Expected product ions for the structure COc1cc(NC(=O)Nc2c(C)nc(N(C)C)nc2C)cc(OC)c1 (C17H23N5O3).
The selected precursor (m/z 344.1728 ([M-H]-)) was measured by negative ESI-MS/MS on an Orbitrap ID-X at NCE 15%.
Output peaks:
Peak m/z|INTENSITY
152.071|100
165.114|20
191.093|12
344.172|8
